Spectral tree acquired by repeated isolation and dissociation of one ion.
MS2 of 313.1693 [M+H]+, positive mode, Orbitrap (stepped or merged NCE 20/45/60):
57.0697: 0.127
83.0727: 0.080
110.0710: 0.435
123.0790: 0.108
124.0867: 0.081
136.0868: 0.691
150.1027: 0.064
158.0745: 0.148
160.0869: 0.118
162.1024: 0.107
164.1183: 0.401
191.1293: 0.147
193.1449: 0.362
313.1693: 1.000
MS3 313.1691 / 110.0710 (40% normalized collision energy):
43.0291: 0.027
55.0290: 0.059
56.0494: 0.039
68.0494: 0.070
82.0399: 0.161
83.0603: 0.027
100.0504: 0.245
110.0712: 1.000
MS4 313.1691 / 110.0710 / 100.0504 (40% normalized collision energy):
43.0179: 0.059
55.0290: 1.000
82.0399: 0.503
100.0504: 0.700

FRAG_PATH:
C14H25N4O2S+, minus C9H17NO2S gives C5H8N3+
Q: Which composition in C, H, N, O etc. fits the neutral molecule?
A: C14H24N4O2S
Q: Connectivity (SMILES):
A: CC(C)CS(=O)(=O)N1CCCC(c2nnc3n2CCC3)C1
